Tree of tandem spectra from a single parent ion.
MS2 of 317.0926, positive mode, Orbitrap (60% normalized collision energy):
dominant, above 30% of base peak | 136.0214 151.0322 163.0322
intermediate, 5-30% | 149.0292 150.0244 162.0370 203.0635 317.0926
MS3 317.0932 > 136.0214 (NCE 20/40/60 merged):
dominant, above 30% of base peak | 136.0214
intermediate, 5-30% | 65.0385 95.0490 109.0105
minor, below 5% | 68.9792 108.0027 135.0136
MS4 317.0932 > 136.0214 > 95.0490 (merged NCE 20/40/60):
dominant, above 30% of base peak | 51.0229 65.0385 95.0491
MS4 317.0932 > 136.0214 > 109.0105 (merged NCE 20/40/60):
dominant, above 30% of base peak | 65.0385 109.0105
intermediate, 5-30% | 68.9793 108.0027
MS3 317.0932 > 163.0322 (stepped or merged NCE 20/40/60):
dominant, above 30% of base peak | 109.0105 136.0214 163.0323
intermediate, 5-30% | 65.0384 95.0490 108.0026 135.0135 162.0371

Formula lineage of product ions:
C14H16F3N2OS+ -(C7H10F3NO)-> C7H6NS+ -(CHN)-> C6H5S+
C14H16F3N2OS+ -(C6H9F3O)-> C8H7N2S+
Which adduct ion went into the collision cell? [M+H]+
Anyone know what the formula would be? C14H15F3N2OS
Identify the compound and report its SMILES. OC(C1CCN(c2nc3ccccc3s2)CC1)C(F)(F)F
